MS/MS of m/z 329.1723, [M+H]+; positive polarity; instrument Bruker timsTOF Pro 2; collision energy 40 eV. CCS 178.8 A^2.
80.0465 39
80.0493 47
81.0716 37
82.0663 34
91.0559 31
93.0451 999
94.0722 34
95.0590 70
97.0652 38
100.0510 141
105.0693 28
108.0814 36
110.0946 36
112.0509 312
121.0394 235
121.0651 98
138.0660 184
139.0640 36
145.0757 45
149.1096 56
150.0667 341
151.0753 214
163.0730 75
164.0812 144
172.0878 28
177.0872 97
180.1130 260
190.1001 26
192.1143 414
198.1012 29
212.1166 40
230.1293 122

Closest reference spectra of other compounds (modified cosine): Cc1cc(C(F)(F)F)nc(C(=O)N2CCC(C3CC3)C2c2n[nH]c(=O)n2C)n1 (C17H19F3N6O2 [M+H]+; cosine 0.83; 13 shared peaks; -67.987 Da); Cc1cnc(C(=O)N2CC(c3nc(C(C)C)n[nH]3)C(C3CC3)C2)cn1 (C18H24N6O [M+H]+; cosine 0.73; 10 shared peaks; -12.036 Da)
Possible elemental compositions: C16H20N6O2 (+0.8 ppm), C15H30ClFO2S (+3.4 ppm), C15H25ClN4O2 (-4.8 ppm); 41 CHNOPSFCl formulas within 10 ppm
Which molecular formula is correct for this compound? C16H20N6O2
Which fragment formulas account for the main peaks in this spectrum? 192.1143 C10H14N3O+; 180.1130 C9H14N3O+; 150.0667 C7H8N3O+; 112.0509 C4H6N3O+; 93.0451 C5H5N2+
Please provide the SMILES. Cc1ccnc(C(=O)N2CCC(C3CC3)C2c2n[nH]c(=O)n2C)n1
